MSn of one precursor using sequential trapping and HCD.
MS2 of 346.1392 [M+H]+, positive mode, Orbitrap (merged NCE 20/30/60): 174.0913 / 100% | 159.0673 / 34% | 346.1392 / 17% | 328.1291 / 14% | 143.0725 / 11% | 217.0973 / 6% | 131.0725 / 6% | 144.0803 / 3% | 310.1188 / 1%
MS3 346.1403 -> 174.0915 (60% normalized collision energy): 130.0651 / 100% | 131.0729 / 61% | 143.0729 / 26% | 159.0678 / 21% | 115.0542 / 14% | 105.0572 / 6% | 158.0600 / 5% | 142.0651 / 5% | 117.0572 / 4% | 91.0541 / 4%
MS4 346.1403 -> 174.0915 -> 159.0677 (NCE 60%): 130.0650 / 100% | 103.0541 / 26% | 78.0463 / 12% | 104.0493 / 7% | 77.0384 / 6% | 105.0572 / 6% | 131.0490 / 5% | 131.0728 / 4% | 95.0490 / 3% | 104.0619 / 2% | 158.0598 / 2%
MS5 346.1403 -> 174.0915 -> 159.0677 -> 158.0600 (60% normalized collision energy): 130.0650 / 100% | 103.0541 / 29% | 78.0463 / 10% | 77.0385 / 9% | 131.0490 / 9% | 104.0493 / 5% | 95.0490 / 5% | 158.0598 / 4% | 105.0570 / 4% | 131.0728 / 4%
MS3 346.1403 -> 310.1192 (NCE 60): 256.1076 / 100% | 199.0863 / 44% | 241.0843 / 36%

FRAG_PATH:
C17H20N3O5+ -(C6H8N2O4)-> C11H12NO+ -(CH3)-> C10H9NO+ -(H)-> C10H8NO+
C17H20N3O5+ -(H4O2)-> C17H16N3O3+
1. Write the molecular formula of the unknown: C17H19N3O5
2. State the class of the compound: Organoheterocyclic compounds > Azolidines
3. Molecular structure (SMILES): COc1ccc2[nH]cc(CCN3C(=O)NC(CCC(=O)O)C3=O)c2c1
4. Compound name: (S)-3-(1-(2-(5-methoxy-1H-indol-3-yl)ethyl)-2,5-dioxoimidazolidin-4-yl)propanoic acid
